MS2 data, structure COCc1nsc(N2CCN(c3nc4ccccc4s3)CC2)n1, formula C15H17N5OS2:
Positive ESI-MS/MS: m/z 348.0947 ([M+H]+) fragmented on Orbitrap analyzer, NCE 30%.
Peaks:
strong [>30%]:
316.0682 [C14H14N5S2+]; 348.0941 [C15H18N5OS2+]
medium [5-30%]:
176.0401 [C9H8N2S+]; 177.0480 [C9H9N2S+]; 190.0432 [C9H8N3S+]; 216.0591 [C11H10N3S+]; 257.0854; 260.0309; 283.0887
weak [<5%]:
68.0493 [C4H6N+]; 88.0213; 172.0538 [C6H10N3OS+]; 207.0045; 234.0153; 256.0776; 289.0578; 299.0418 [C14H11N4S2+]
